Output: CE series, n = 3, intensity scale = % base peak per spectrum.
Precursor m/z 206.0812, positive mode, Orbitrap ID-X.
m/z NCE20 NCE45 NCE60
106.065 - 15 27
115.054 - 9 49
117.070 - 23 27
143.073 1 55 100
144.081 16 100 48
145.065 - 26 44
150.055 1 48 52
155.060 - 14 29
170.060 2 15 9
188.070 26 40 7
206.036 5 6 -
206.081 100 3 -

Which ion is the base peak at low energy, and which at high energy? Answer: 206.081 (C11H12NO3+) and 143.073 (C10H9N+), respectively.
1. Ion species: [M+H]+
2. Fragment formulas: 188.070 C11H10NO2+; 170.060 C11H8NO+; 150.055 C8H8NO2+; 145.065 C10H9O+; 144.081 C10H10N+; 143.073 C10H9N+; 117.070 C9H9+; 115.054 C9H7+
3. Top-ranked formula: C11H11NO3
4. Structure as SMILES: O=C1CCCc2cc(C(=O)O)ccc2N1
